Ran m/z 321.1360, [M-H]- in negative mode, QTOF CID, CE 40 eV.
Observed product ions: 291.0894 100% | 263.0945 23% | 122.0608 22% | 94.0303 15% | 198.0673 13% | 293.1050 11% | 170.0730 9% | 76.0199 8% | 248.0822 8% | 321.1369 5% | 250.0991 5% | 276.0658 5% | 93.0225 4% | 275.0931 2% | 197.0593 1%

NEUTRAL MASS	322.1430
FORMULA	C18H18N4O2
RDBE	12
SMILES	CCOc1ccc(C(=O)Nc2cccc(-c3nccn3C)c2)cn1
